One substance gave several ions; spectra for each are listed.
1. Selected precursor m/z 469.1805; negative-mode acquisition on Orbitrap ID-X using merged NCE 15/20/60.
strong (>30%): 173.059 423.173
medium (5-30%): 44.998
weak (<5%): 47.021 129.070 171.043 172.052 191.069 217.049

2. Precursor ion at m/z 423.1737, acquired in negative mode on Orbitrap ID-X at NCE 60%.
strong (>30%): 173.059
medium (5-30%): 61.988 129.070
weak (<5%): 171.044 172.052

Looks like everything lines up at 424.1823 from 469.1805 as [M+HCOO]-; 424.1810 from 423.1737 as [M-H]- neutral.
What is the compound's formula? C24H28N2O3S. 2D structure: C1CCCCCN1C(CNC(=O)c1cc(=O)c2c(C)cc(C)cc2o1)c1cccs1.
